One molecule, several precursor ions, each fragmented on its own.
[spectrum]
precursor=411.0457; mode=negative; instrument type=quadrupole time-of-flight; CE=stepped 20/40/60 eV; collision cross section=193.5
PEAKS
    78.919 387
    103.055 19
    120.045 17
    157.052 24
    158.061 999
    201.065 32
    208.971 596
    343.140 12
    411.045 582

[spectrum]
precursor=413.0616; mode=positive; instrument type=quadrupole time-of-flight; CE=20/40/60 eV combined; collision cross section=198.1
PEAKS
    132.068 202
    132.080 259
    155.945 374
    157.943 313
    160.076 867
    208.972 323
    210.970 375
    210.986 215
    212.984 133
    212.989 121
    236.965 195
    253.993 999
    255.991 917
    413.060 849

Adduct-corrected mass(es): 412.0530 from 411.0457 as [M-H]-; 412.0543 from 413.0616 as [M+H]+.
{"formula": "C19H17BrN4O2", "fragments": "from the [M-H]- precursor, 208.971 C8H6BrN2-; 201.065 C11H9N2O2-; 158.061 C10H8NO-; 78.919 Br-", "smiles": "Cc1nc2ccc(Br)cn2c1C(=O)NC(C)c1ccc2c(c1)CC(=O)N2"}
